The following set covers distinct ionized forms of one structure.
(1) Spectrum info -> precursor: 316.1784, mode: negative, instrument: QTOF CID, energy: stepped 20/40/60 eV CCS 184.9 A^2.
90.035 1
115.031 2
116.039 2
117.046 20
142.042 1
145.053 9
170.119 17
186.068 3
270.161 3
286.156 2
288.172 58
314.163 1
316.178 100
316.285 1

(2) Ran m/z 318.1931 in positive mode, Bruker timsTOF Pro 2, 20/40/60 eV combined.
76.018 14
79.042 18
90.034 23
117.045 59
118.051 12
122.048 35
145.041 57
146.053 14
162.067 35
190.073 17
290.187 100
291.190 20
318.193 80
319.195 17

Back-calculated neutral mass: 317.1857 from 316.1784 as [M-H]-, 317.1858 from 318.1931 as [M+H]+.
Formula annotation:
C16H23N5O2
Give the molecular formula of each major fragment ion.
from the [M+H]+ precursor, 190.073 C8H8N5O+; 145.041 C8H5N2O+; 117.045 C7H5N2+; 90.034 C6H4N+; 79.042 C5H5N+
Structure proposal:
CC(C)(C)CCC(CO)NC(=O)c1cncc(-n2ccnn2)c1
